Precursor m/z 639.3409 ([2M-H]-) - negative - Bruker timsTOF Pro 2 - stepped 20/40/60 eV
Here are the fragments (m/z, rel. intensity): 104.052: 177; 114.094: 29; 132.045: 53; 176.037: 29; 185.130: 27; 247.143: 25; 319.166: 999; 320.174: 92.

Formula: C17H24N2O4
Smiles: O=C(O)c1ccc(CNC(=O)N2CCCC(COCC)C2)cc1
